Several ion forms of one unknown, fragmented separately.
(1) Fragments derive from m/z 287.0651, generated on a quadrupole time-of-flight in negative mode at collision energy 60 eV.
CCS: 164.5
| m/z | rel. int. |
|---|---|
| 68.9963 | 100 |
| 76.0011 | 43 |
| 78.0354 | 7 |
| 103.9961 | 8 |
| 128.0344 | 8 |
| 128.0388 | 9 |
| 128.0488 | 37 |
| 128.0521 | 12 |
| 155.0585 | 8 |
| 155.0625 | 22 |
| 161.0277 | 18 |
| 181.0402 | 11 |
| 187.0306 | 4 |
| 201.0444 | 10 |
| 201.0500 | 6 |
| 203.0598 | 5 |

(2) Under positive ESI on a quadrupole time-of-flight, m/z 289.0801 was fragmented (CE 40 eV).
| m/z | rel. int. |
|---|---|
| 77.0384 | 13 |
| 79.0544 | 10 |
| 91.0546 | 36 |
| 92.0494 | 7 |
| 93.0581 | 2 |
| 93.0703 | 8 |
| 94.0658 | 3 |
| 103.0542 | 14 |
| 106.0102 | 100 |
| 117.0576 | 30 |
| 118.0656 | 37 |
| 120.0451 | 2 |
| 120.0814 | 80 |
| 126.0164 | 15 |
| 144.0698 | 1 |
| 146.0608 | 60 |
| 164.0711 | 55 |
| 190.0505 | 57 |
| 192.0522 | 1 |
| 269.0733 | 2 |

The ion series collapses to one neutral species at 288.0724 from 287.0651 as [M-H]-, 288.0728 from 289.0801 as [M+H]+.
Question: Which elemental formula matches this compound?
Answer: C12H11F3N2O3
Question: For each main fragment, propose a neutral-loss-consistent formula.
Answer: from the [M-H]- precursor, 161.0277 C9H4FNO-, 128.0488 C9H6N-, 76.0011 C2F2N-, 68.9963 CF3-
Question: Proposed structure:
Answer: O=C1OCCN1c1ccc(C(=O)NCC(F)(F)F)cc1
